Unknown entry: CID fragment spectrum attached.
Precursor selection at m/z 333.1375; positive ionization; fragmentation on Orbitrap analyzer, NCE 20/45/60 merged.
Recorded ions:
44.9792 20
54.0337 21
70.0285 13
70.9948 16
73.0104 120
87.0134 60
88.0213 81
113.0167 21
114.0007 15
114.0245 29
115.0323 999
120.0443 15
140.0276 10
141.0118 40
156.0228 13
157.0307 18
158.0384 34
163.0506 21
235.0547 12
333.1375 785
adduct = [M+H]+
neutral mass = 332.1307
precursor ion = C16H21N4O2S+
fragments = 158.0384 C5H8N3OS+, 141.0118 C5H5N2OS+, 115.0323 C4H7N2S+
formula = C16H20N4O2S
rdbe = 9
groups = amide; aniline nitrogen; benzene ring; thiazole
smiles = CCCCOc1ccc(C=NNC(=O)c2sc(N)nc2C)cc1
